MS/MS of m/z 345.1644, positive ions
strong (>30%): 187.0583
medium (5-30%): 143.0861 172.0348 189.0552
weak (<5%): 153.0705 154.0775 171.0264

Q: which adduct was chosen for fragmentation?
[M+H]+
So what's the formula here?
C19H24N2O2S
Elucidated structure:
Cc1ccc(C(NC(=O)CN2CCOC(C)C2)c2cccs2)cc1
Compound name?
2-(2-methylmorpholin-4-yl)-N-[(4-methylphenyl)(thiophen-2-yl)methyl]acetamide
Which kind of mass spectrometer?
Bruker timsTOF Pro 2
Which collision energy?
40 eV
CCS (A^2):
190.7
